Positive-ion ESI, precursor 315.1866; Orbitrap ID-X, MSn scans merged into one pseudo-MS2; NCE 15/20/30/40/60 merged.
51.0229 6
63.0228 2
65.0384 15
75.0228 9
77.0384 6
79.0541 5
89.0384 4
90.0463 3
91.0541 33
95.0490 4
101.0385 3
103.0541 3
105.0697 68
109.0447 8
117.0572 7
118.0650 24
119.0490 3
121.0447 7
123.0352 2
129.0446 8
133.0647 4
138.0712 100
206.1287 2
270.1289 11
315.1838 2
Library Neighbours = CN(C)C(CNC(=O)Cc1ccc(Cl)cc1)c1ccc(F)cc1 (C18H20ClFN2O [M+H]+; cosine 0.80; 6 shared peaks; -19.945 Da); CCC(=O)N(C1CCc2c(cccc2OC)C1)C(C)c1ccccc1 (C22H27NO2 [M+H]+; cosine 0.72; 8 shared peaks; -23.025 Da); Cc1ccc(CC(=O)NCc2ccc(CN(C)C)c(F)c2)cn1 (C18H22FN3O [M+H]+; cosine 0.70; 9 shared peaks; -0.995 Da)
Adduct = [M+H]+
Formula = C19H23FN2O
Fragments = 138.0712 C8H9FN+; 105.0697 C8H9+; 91.0541 C7H7+
Diagnostic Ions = 109.0447 = fluorobenzyl; 91.0541 = benzyl/tropylium; 77.0384 = phenyl
Smiles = CN(C)C(CNC(=O)CCc1ccccc1)c1ccc(F)cc1
